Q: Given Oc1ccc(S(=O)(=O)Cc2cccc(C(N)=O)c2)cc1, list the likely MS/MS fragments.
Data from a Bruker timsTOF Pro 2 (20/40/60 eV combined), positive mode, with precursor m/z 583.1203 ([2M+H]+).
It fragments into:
(106.0660,4) = C7H8N+,(118.0420,3) = C8H6O+,(133.0292,7),(134.0607,88) = C8H8NO+,(141.0014,3) = C6H5O2S+,(152.0713,11),(228.1012,2),(275.0381,55) = C14H11O4S+
(292.0647,100) = C14H14NO4S+
Ion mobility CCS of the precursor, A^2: 232.8
